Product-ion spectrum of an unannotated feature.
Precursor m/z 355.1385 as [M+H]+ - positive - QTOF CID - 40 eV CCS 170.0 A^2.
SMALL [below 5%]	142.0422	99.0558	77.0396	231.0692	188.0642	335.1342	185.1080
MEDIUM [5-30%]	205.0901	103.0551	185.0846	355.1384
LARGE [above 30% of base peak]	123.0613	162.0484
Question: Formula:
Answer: C16H17F3N4O2
Question: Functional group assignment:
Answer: amide, benzene ring, aryl fluoride
Question: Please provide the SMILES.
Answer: CC(C(=O)N1CCn2c(nn(CC(F)F)c2=O)C1)c1cccc(F)c1
Question: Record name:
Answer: 2-(2,2-difluoroethyl)-7-[2-(3-fluorophenyl)propanoyl]-2H,3H,5H,6H,7H,8H-[1,2,4]triazolo[4,3-a]pyrazin-3-one
